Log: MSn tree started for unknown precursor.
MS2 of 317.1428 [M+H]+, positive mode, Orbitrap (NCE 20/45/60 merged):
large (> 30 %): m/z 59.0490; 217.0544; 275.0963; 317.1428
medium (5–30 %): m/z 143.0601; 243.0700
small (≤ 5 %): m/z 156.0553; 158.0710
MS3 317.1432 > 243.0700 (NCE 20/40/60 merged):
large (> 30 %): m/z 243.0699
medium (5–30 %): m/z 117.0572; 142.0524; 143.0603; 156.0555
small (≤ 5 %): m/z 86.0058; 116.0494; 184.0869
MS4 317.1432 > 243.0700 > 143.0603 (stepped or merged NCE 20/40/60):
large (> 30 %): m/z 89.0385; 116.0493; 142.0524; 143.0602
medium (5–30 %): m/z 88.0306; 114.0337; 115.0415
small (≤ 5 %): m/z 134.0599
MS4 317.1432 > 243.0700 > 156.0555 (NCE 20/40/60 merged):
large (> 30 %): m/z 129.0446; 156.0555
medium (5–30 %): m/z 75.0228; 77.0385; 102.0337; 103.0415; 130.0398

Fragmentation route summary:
C16H21N4OS+ -(C4H10O)-> C12H11N4S+
1. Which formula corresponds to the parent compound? C16H20N4OS
2. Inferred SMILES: COCCn1c(SC(C)C)nnc1-c1c[nH]c2ccccc12
